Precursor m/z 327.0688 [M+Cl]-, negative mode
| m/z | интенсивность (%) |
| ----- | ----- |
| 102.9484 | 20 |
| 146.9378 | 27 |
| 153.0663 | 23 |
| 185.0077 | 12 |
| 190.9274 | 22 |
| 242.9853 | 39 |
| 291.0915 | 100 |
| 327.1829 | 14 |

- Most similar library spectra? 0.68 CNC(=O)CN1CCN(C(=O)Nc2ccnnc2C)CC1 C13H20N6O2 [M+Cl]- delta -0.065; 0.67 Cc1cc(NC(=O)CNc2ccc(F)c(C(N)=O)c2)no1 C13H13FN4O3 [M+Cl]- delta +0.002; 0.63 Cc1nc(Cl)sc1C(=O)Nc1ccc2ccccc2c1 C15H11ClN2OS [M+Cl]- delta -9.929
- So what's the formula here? C13H16N4O2S
- Peak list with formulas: 291.0915 C13H15N4O2S-
- Functional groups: amide, pyrazole, thiazole
- Write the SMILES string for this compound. Cn1cc(-c2csc(NC(=O)C3CCOCC3)n2)cn1
- Which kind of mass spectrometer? Orbitrap ID-X
- Which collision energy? stepped or merged NCE 15/20/60
